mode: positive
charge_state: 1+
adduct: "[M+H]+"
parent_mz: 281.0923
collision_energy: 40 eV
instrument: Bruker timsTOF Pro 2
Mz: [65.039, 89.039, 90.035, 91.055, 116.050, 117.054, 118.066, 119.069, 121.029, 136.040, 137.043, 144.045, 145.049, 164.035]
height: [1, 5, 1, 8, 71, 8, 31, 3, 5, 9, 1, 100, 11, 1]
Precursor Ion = C16H13N2O3+
Formula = C16H12N2O3
Rdbe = 12
Groups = carboxylic acid; amide; benzene ring; indole
Smiles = O=C(O)c1cccc(NC(=O)c2ccc3[nH]ccc3c2)c1
Name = 3-(1H-indole-5-amido)benzoic acid
